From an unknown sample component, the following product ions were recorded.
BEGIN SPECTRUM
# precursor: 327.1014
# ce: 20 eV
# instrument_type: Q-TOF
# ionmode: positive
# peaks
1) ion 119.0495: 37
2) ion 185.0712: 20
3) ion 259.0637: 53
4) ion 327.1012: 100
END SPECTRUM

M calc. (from [M+H]+): 327.1014 - 1.0073 = 326.0941 Da
75 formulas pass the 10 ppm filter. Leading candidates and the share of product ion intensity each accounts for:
C12H12F2N6O3 +0.7 ppm, 100%
C9H17Cl2FN8 +1.2 ppm, 100%
C10H14F4N6S +1.4 ppm, 100%
C17H15ClN4O +2.1 ppm, 100%
Fragment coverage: C17H15ClN4O equals C12H12F2N6O3. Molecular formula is C17H15ClN4O (+2.1 ppm, RDBE 12).
Fragment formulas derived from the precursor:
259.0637 C14H12ClN2O+, loss of C3H4N2
185.0712 C11H9N2O+, loss of C6H7ClN2
119.0495 C8H7O+, loss of C9H9ClN4
Fragment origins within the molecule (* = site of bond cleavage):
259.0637 *Cc1cccc(C(=O)NCc2ccc(Cl)cn2)c1
185.0712 *C(=O)c1cccc(Cn2ccnc2)c1
119.0495 *Cc1cccc(C(*)=O)c1
The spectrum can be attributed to N-[(5-chloropyridin-2-yl)methyl]-3-[(1H-imidazol-1-yl)methyl]benzamide, C17H15ClN4O, O=C(NCc1ccc(Cl)cn1)c1cccc(Cn2ccnc2)c1.
